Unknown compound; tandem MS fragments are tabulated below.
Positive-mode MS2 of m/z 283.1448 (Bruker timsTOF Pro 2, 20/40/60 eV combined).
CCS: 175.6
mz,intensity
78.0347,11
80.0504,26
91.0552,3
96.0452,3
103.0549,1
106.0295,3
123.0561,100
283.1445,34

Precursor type [M+H]+; M(neutral) = 283.1448 - 1.0073 = 282.1375 Da.
Formula: C17H18N2O2, +2.5 ppm, RDBE 10 (one of 22 candidates at 10 ppm).
Interpretation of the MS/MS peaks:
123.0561 C6H7N2O+, loss of C11H12O
80.0504 C5H6N+, loss of C12H13NO2
78.0347 C5H4N+, loss of C12H15NO2
Each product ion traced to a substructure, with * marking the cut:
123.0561 *NC(=O)c1cccnc1
80.0504 *c1cccnc1
78.0347 *c1cccnc1
Result: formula C17H18N2O2, SMILES O=C(NC1(c2ccccc2)CCOCC1)c1cccnc1
